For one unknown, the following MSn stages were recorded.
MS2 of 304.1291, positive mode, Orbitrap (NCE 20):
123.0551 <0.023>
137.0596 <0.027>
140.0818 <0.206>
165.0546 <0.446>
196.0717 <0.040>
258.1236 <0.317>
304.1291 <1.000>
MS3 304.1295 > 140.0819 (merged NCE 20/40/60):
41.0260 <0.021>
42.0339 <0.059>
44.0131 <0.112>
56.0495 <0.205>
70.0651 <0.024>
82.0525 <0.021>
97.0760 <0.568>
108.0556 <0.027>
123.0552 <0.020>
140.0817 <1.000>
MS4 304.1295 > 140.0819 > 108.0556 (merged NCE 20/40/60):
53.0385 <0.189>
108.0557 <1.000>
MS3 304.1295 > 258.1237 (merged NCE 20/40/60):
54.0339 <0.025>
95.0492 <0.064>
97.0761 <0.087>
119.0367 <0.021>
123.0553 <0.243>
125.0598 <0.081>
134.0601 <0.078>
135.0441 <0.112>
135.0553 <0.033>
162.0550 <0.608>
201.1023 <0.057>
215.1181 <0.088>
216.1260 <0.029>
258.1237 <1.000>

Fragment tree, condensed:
C15H18N3O4+ -(C9H8O3)-> C6H10N3O+ -(CH4O)-> C5H6N3+
C15H18N3O4+ -(CH2O2)-> C14H16N3O2+
Q: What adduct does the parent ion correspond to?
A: [M+H]+
Q: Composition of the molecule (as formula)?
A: C15H17N3O4
Q: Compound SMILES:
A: COc1ccc(C(NC(=O)c2cc(C)nn2C)C(=O)O)cc1
